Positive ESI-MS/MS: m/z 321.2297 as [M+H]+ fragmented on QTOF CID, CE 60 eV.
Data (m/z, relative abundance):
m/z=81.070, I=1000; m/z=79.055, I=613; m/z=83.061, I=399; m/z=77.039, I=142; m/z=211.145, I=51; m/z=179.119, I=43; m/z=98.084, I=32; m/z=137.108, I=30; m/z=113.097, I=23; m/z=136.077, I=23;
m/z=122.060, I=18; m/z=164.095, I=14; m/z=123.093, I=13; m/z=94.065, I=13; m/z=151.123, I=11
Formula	C17H28N4O2
Rdbe	6
Smiles	COCCC1(C(=O)N2CCN(C)C(c3nccn3C)C2)CCC1
